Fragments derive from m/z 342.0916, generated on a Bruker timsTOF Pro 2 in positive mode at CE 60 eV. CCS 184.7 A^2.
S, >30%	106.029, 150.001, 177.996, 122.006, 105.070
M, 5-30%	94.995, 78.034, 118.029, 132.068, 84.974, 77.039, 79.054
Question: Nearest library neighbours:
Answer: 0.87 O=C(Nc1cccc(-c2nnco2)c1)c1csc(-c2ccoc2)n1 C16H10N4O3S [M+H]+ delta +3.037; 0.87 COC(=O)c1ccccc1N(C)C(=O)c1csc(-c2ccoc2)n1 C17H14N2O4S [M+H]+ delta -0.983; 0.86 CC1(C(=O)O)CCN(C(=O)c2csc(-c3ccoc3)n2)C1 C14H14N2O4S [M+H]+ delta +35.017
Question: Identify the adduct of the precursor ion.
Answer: [M+H]+
Question: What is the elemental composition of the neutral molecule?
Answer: C17H15N3O3S
Question: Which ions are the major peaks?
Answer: 177.996 C8H4NO2S+; 150.001 C7H4NOS+; 132.068 C8H8N2+; 122.006 C6H4NS+; 77.039 C6H5+
Question: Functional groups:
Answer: amide, benzene ring, furan, thiazole
Question: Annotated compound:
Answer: 2-(furan-3-yl)-N-[2-methyl-5-(methylcarbamoyl)phenyl]-1,3-thiazole-4-carboxamide
Question: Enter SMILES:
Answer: CNC(=O)c1ccc(C)c(NC(=O)c2csc(-c3ccoc3)n2)c1
